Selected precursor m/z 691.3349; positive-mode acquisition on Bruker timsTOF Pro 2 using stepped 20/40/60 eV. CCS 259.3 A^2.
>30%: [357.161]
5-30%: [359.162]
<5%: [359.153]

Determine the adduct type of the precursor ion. [2M+Na]+. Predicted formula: C18H26N2O2S.
